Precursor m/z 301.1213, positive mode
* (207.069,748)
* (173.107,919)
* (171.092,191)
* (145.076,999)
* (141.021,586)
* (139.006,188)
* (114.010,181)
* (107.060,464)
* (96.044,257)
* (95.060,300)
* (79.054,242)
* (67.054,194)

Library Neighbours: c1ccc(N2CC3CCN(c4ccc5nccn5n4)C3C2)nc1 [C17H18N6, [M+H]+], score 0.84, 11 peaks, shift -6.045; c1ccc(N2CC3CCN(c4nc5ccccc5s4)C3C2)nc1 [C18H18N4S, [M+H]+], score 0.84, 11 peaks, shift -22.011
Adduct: [M+H]+
Candidate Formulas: C16H17ClN4 (-0.5 ppm), C11H22FO6P (+0.7 ppm), C13H23ClF2OS (+4.7 ppm); 21 CHNOPSFCl formulas within 5 ppm
Formula: C16H17ClN4
Smiles: Clc1cnccc1N1CCC2CN(c3ccccn3)CC21
Instrument: Orbitrap ID-X
Collision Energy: NCE 60%
